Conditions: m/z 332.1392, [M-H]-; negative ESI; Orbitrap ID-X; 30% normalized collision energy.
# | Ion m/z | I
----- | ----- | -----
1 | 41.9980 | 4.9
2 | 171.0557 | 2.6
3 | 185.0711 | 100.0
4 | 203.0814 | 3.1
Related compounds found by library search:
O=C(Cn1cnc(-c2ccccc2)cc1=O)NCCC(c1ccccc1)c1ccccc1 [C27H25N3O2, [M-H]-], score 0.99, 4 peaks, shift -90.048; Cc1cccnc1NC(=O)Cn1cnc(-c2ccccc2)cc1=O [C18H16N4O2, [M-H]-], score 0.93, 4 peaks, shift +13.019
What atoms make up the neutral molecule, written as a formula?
C20H19N3O2
Top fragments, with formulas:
185.0711 C11H9N2O-, 41.9980 CNO-
Number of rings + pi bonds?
13
Deduced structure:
CC(NC(=O)Cn1cnc(-c2ccccc2)cc1=O)c1ccccc1
